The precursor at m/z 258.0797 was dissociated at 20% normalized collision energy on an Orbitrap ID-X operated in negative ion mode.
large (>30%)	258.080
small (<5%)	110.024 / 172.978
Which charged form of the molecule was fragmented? [M-H]-. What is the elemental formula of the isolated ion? C11H16NO4S-. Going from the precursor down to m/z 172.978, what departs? C6H13. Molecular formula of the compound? C11H17NO4S. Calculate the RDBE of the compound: 4. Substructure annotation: amide; sulfonamide; furan. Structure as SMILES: CCC(CC)CS(=O)(=O)NC(=O)c1ccco1.
